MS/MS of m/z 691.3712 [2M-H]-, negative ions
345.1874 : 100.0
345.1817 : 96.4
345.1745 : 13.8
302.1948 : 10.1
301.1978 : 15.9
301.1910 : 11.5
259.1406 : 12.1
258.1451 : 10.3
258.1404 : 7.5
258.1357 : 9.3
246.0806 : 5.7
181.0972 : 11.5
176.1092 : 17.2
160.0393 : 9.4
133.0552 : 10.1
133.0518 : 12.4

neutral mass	346.1893
formula	C19H26N2O4
fragments	345.1817 C19H25N2O4-, 301.1910 C18H25N2O2-, 181.0972 C9H13N2O2-, 176.1092 C11H14NO-, 133.0552 C8H7NO-
groups	carboxylic acid, amide, benzene ring
smiles	CC(C)N(CC(=O)N1CCCCCC1)C(=O)c1ccc(C(=O)O)cc1
instrument	Bruker timsTOF Pro 2
collision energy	20/40/60 eV combined
ccs	265.2
